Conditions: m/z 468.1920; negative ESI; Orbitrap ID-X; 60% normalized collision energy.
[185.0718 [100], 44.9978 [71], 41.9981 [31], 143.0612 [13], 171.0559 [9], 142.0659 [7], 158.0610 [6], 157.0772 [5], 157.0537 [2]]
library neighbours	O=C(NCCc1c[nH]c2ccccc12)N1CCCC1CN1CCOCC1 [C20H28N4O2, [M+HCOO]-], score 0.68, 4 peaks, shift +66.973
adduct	[M+HCOO]-
candidate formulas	C12H23F6N9O (+1.9 ppm), C27H25N3O2 (-2.1 ppm), C20H25N9S (-3.7 ppm), C11H28ClF2N9O4 (+4.0 ppm); 57 CHNOPSFCl formulas within 5 ppm
formula	C27H25N3O2
rdbe	17
groups	amide, benzene ring, pyrimidine
smiles	c1cccc(-c2cc(=O)n(CC(=O)NCCC(c3ccccc3)c3ccccc3)cn2)c1
